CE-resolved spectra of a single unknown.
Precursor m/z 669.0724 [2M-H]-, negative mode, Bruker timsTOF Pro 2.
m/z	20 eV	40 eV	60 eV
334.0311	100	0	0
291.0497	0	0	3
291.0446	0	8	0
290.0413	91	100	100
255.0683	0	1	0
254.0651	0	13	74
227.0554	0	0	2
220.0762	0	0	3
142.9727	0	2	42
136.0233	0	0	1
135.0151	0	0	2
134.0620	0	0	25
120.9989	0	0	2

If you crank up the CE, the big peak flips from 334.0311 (C16H13ClNO3S-) to 290.0413 (C15H13ClNOS-).
1. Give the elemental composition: C16H14ClNO3S
2. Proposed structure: s1c(Cl)cc2c1CCN(C(=O)c1cccc(CC(=O)O)c1)C2
